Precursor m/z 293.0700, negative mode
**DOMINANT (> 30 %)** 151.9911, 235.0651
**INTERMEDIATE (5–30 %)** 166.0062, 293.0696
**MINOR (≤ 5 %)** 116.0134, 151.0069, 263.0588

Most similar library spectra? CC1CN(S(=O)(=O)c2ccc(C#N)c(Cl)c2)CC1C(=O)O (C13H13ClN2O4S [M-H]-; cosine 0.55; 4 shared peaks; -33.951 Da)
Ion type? [M-H]-
Molecule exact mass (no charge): 294.0771
Possible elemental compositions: C14H15ClN2O3 (+0.5 ppm), C9H16Cl2N6O (+3.4 ppm), C14H18Cl2F2 (+6.5 ppm); 49 CHNOPSFCl formulas within 10 ppm
Empirical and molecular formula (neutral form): C14H15ClN2O3
In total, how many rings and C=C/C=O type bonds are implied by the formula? 8
Any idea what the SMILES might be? N#Cc1ccc(OCC(=O)NCC2CCCO2)cc1Cl
What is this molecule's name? 2-(3-chloro-4-cyanophenoxy)-N-[(oxolan-2-yl)methyl]acetamide
Instrument: Bruker timsTOF Pro 2
Which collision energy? 20 eV
Collision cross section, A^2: 167.3
